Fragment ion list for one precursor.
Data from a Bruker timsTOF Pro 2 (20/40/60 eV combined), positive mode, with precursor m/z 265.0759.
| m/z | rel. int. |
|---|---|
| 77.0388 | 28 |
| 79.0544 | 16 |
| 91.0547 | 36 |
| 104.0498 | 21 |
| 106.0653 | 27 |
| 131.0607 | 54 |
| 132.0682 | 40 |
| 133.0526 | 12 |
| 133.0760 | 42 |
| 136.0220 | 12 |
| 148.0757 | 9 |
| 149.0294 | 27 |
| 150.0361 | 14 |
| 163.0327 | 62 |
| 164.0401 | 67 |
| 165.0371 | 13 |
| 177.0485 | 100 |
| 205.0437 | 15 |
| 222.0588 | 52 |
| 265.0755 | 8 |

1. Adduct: [M+H]+
2. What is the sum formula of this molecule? C11H12N4O2S
3. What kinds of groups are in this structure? ester; methoxy; thioether; benzene ring
4. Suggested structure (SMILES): COC(=O)CSc1nnnn1-c1cccc(C)c1
